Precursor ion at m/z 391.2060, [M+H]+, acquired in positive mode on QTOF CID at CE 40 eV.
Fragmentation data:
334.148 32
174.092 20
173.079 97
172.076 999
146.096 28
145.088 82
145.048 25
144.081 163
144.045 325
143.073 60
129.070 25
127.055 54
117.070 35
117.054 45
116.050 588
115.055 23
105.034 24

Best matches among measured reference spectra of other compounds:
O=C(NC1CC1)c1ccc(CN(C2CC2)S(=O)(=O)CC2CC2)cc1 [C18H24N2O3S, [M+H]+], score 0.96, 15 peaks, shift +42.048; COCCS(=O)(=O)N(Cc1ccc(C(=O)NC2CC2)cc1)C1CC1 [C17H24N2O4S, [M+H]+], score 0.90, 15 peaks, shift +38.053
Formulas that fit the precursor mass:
C21H30N2O3S (+2.6 ppm), C23H28F2O3 (-4.9 ppm), C18H26N6O4 (-7.3 ppm); 80 CHNOPSFCl formulas within 10 ppm
Which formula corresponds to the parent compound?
C21H30N2O3S
Which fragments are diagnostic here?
105.034 = benzoyl
What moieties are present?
amide, sulfonamide, benzene ring
Annotation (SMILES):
O=C(NC1CC1)c1ccc(CN(C2CC2)S(=O)(=O)CC2CCCCC2)cc1
What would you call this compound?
N-cyclopropyl-4-[(N-cyclopropylcyclohexylmethanesulfonamido)methyl]benzamide
